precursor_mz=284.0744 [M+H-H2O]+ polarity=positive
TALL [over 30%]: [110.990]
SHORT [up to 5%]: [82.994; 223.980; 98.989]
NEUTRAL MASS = 301.0773
CANDIDATE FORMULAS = C6H11ClF3N9 (-0.4 ppm), C9H15N7OS2 (-0.9 ppm), C16H15NO3S (+1.4 ppm); 21 CHNOPSFCl formulas within 5 ppm
FORMULA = C16H15NO3S
GROUPS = lactam, ketone, alcohol, benzene ring, thiophene
NAME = 3-hydroxy-4,6-dimethyl-3-[2-oxo-2-(2-thienyl)ethyl]-1,3-dihydro-2H-indol-2-one
SMILES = c1c(C)cc2c(c1C)C(O)(CC(=O)c1cccs1)C(=O)N2
INSTRUMENT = Orbitrap ID-X
COLLISION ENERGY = merged NCE 15/20/60
